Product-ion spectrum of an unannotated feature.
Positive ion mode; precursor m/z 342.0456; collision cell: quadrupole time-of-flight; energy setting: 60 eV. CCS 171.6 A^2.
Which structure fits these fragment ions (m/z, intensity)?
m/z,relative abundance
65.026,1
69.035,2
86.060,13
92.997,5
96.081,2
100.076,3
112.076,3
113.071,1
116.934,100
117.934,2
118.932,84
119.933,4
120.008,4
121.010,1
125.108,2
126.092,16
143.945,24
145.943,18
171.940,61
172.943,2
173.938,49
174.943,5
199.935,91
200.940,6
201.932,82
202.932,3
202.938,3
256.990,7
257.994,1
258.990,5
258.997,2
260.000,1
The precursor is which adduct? [M+H]+. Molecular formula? C13H16BrN3O3. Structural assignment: CN1CCN(C(=O)c2c[nH]c(=O)c(Br)c2)C(C)(C)C1=O. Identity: 4-(5-bromo-6-oxo-1,6-dihydropyridine-3-carbonyl)-1,3,3-trimethylpiperazin-2-one.
